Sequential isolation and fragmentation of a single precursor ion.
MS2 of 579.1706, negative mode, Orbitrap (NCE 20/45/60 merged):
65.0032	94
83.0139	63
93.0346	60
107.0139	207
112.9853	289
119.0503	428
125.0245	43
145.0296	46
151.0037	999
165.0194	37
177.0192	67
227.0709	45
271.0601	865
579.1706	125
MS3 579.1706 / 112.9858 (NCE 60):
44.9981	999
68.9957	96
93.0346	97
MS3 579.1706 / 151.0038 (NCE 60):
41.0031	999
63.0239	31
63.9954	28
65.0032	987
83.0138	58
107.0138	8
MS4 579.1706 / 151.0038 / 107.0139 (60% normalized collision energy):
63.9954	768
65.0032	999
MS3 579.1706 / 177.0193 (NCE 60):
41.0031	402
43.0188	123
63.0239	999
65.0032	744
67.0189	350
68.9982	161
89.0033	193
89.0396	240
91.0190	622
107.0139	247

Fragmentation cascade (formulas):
C27H31O14-, minus C20H28O10 gives C7H3O4-, minus CO2 gives C6H3O2-
C27H31O14-, minus C18H26O10 gives C9H5O4-
{"adduct": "[M-H]-", "formula": "C27H32O14", "class": "Flavonoid glycosides", "smiles": "CC1OC(OCC2OC(Oc3cc(O)c4c(c3)OC(c3ccc(O)cc3)CC4=O)C(O)C(O)C2O)C(O)C(O)C1O", "name": "Naringenin-7-O-rutinoside", "main_family": "Rutaceae"}
